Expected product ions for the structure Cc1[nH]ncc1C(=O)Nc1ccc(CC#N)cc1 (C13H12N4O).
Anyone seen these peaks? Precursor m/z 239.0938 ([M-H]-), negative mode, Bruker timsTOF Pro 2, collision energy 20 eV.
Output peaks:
#  m/z  relative abundance  Ion
1  81.0462  733  C4H5N2-
2  131.0606  41  C8H7N2-
3  157.0403  588  C9H5N2O-
4  212.0832  171  C12H10N3O-
5  239.0937  999  C13H11N4O-
